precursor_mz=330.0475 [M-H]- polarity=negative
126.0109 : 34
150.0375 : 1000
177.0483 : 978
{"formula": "C16H14ClN3OS", "rdbe": "11", "smiles": "N#Cc1c(NC(=O)Nc2cccc(Cl)c2)sc2c1CCCC2", "instrument": "Orbitrap ID-X", "collision_energy": "NCE 30%"}
